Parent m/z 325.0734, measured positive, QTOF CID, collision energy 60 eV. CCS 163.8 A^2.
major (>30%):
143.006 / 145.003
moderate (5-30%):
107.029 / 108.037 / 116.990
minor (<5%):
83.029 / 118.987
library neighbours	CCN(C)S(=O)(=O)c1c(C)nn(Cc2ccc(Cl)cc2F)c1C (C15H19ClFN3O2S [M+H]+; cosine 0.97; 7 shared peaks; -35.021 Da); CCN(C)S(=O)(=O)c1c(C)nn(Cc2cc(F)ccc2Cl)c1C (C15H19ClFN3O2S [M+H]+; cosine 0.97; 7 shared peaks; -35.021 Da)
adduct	[M+H]+
formula	C13H13ClF4N2O
smiles	C1C(C(N)=O)C(C(F)(F)F)CN1Cc1ccc(Cl)cc1F
